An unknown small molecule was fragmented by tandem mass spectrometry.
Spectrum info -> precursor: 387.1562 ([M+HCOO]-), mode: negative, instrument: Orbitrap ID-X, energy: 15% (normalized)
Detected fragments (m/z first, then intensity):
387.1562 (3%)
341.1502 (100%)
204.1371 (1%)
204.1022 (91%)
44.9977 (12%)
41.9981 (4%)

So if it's [M+HCOO]-, the molecule itself is 387.1562 - 44.9982 = 342.1580 Da.
Of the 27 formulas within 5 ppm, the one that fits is C19H22N2O4 (+0.1 ppm, RDBE 10).
Fragment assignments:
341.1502 C19H21N2O4-, loss of formic acid from the adduct (CH2O2)
204.1022 C12H14NO2-, loss of C8H9NO4
44.9977 CHO2-, loss of C19H22N2O4
41.9981 CNO-, loss of C19H23NO5; cyanate
For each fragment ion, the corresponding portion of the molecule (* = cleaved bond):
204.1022 *C(=O)NCC(C)(O)CCc1ccccc1
What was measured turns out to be CC(O)(CCc1ccccc1)CNC(=O)Nc1ccc2c(c1)OCO2, i.e. C19H22N2O4.
